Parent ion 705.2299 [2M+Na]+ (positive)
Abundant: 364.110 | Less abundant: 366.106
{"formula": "C18H19N3O2S", "rdbe": "11", "instrument": "Bruker timsTOF Pro 2", "collision_energy": "20 eV", "ccs": "254.8"}
